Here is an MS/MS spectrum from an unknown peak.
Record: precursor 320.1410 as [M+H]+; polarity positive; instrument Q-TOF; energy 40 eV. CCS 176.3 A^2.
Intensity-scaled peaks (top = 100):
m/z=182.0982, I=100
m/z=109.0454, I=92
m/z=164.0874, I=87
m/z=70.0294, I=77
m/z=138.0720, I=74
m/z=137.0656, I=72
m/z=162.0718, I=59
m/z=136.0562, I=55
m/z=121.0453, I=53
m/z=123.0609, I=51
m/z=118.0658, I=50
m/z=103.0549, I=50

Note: [M+H]+ assumed; M = 320.1410 - 1.0073 = 319.1337 Da.
Formula: C16H18FN3O3, +1.6 ppm, RDBE 9 (one of 44 candidates at 10 ppm).
Fragment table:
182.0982 C10H13FNO+, loss of C6H6N2O2
164.0874 C10H11FN+, loss of C6H8N2O3
162.0718 C10H9FN+, loss of C6H10N2O3
138.0720 C8H9FN+, loss of C8H10N2O3
137.0656 C8H8FN+, loss of C8H11N2O3
109.0454 C7H6F+, loss of C9H13N3O3; fluorobenzyl
70.0294 C3H4NO+, loss of C13H15FN2O2
Annotated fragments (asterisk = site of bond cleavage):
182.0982 *N1CCOC(c2ccccc2F)C1
109.0454 *C(*)c1ccccc1F
Compound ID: N-(3,5-dimethyl-1,2-oxazol-4-yl)-2-(2-fluorophenyl)morpholine-4-carboxamide; molecular formula C16H18FN3O3; SMILES Cc1noc(C)c1NC(=O)N1CCOC(c2ccccc2F)C1
